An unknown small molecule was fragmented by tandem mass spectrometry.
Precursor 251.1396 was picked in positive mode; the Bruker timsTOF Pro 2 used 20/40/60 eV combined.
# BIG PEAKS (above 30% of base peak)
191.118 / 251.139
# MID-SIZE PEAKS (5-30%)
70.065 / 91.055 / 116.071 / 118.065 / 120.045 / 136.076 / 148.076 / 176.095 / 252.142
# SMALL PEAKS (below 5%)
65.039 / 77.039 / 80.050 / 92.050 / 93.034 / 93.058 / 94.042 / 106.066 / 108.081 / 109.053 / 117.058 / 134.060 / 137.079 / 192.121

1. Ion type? [M+H]+
2. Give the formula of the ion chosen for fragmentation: C13H19N2O3+
3. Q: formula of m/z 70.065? C4H8N+
4. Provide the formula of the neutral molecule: C13H18N2O3
5. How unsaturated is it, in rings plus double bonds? 6
6. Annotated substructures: ester, phenol, methoxy, tertiary amine, aniline nitrogen, benzene ring, piperazine
7. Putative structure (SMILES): COC(=O)CN1CCN(c2ccccc2O)CC1
